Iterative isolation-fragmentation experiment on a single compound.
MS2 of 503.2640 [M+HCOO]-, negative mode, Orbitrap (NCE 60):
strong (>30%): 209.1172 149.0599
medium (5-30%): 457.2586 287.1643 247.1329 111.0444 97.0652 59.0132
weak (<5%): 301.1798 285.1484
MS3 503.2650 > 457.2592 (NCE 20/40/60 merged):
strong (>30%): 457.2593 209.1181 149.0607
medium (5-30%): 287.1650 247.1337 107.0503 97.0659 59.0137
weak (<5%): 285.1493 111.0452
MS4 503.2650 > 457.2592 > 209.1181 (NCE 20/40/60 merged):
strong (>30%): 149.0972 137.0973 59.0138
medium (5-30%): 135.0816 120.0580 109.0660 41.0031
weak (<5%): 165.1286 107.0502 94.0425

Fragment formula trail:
C28H39O8- -(CH2O2)-> C27H37O6- -(C15H20O3)-> C12H17O3-
Molecular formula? C27H38O6
Superclass/class: Prenol lipids
Top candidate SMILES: CC(CCC(=O)O)C1CC(=O)C2(C)C3=C(C(=O)CC12C)C1(C)CCC(=O)C(C)(C)C1CC3O
Compound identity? lucidenic acid A
Q: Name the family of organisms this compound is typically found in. Ganodermataceae
